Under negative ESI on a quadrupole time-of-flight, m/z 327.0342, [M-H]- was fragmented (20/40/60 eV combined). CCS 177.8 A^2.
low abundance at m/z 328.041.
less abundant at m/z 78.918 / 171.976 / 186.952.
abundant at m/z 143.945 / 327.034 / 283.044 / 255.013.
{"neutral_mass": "328.0423", "formula": "C13H17BrN2O3", "fragments": "283.044 C12H16BrN2O-; 255.013 C10H12BrN2O-; 186.952 C5H4BrN2O-; 171.976 C6H7BrN-; 143.945 C4H3BrN-; 78.918 Br-", "groups": "carboxylic acid, amide, piperidine, aryl bromide", "name": "1-(4-bromo-1-ethyl-1H-pyrrole-2-carbonyl)piperidine-3-carboxylic acid", "smiles": "C1CCN(C(=O)c2cc(Br)cn2CC)CC1C(=O)O"}
